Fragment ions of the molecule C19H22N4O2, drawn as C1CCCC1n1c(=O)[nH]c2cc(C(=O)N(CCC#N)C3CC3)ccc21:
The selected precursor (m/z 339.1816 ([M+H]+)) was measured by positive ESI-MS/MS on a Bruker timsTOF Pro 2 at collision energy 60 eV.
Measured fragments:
+++, above 30% of base peak at m/z 105.0456 [C6H5N2+],133.0404 [C7H5N2O+],161.0355 [C8H5N2O2+].
++, 5-30% at m/z 78.0338 [C5H4N+].
